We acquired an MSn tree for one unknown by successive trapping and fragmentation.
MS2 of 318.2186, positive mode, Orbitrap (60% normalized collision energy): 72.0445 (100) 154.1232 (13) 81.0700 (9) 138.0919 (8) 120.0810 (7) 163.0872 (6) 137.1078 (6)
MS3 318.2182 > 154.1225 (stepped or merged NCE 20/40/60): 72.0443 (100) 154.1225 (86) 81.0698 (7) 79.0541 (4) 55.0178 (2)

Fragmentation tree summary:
C18H28N3O2+ -(C9H12N2O)-> C9H16NO+
1. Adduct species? [M+H]+
2. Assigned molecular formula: C18H27N3O2
3. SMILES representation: CC(C)c1cncc(NC(=O)C2CCC(C(=O)N(C)C)CC2)c1
